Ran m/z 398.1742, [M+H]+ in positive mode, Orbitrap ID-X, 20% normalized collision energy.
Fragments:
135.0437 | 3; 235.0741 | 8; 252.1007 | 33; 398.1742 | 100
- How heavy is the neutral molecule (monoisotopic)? 397.1669
- Which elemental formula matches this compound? C21H24ClN5O
- Note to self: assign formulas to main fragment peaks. 252.1007 C11H15ClN5+; 235.0741 C11H12ClN4+
- Structure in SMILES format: O=C(CCCc1ccccc1)NC1CCN(c2nnc3ccc(Cl)cn23)CC1
- Which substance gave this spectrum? N-(1-{6-CHLORO-[1,2,4]TRIAZOLO[4,3-A]PYRIDIN-3-YL}PIPERIDIN-4-YL)-4-PHENYLBUTANAMIDE
